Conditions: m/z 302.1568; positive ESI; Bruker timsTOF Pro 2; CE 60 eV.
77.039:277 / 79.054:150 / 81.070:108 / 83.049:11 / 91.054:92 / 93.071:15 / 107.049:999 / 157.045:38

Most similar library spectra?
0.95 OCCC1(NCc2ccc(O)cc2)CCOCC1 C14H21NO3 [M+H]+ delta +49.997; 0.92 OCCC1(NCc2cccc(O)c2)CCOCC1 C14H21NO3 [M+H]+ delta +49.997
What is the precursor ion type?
[M+H]+
Monoisotopic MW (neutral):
301.1489
Formulas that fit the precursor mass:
C10H19N7O4 (-1.1 ppm), C18H23NOS (-1.7 ppm), C15H21F2NO3 (+1.9 ppm), C12H25F2NO3S (-9.3 ppm); 23 CHNOPSFCl formulas within 10 ppm
Molecular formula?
C15H21F2NO3
Tentative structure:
OCCC1(NCc2ccc(OC(F)F)cc2)CCOCC1
